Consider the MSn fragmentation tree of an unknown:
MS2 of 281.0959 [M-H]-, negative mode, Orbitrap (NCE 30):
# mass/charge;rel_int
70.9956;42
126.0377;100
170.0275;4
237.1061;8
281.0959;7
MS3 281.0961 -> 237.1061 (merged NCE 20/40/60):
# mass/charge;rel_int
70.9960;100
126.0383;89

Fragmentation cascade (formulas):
C13H17N2O3S- -(CO2)-> C12H17N2OS-
{"formula": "C13H18N2O3S", "smiles": "CCc1nc(C)c(C(=O)N2CCC(C)(C(=O)O)C2)s1"}
